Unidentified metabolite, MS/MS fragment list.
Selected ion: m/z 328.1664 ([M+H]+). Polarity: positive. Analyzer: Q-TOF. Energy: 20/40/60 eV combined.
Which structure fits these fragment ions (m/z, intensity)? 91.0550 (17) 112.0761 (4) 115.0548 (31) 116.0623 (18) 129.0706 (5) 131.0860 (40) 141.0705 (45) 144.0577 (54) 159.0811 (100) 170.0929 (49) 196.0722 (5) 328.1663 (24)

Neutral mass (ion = [M+H]+): 328.1664 - 1.0073 = 327.1591 Da.
Of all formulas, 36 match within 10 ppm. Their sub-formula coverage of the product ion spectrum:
C15H22FN3O4 -1.0 ppm, 88%
C18H21N3O3 +2.5 ppm, 100%
C12H22N7O2P +5.7 ppm, 100%
C11H18FN9O2 +7.3 ppm, 99%
Tied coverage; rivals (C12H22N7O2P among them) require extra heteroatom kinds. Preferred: C18H21N3O3, +2.5 ppm, RDBE 10.
Candidate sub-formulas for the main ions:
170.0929 C7H12N3O2+, loss of C11H10O
159.0811 C11H11O+, loss of C7H11N3O2
141.0705 C11H9+, loss of C7H13N3O3
131.0860 C10H11+, loss of C8H11N3O3
116.0623 C9H8+, loss of C9H14N3O3
115.0548 C9H7+, loss of C9H15N3O3
91.0550 C7H7+, loss of C11H15N3O3; benzyl/tropylium
Suggested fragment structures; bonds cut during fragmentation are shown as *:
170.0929 *N1CCC(c2n[nH]c(=O)o2)CC1
159.0811 *C(=O)C1CC1c1cccc(C)c1
131.0860 *C1CC1c1cccc(C)c1
116.0623 *c1cccc(C2CC2*)c1
Pretty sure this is rac-5-{1-[(1R,2R)-2-(3-methylphenyl)cyclopropanecarbonyl]piperidin-4-yl}-2,3-dihydro-1,3,4-oxadiazol-2-one, C18H21N3O3, SMILES Cc1cccc(C2CC2C(=O)N2CCC(c3n[nH]c(=O)o3)CC2)c1.
Stereochemistry: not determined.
